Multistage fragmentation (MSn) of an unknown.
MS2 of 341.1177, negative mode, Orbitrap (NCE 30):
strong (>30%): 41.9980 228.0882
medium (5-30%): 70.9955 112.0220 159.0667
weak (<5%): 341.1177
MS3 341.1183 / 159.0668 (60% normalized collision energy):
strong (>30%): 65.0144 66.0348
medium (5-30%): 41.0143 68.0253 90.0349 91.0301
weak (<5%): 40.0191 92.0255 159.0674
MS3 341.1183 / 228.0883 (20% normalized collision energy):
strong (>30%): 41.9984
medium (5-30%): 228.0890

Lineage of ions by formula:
C16H17N6OS-, minus C8H10N2OS gives C8H7N4-
C16H17N6OS-, minus C5H7NS gives C11H10N5O-
ADDUCT	[M-H]-
FORMULA	C16H18N6OS
SMILES	Cc1nc(C)c(C(=O)NCCNc2cc(-n3cccc3)ncn2)s1
